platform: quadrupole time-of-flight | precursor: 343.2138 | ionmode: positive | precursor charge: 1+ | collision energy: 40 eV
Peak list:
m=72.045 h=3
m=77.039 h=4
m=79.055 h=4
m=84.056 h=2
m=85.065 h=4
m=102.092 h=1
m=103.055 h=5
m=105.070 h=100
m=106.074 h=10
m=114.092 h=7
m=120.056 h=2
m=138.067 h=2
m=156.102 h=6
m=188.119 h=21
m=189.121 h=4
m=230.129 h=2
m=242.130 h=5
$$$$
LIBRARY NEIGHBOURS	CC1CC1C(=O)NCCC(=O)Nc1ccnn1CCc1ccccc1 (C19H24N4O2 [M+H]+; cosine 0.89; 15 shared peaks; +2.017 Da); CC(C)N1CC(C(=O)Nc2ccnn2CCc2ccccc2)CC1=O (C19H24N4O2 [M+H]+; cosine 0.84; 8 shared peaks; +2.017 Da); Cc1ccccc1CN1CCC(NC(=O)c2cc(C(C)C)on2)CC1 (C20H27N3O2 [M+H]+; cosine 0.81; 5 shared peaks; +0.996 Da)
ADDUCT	[M+H]+
NEUTRAL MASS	342.2056
CANDIDATE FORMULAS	C16H27FN4O3 (-0.6 ppm), C19H26N4O2 (+2.8 ppm), C14H32FN2O4P (-5.4 ppm), C9H30N10S2 (-9.1 ppm); 33 CHNOPSFCl formulas within 10 ppm
FORMULA	C19H26N4O2
FRAGMENTS	242.130 C14H16N3O+, 188.119 C11H14N3+, 156.102 C8H14NO2+, 114.092 C6H12NO+, 105.070 C8H9+
SMILES	CC(C)(C)C(=O)NCCC(=O)Nc1ccnn1CCc1ccccc1
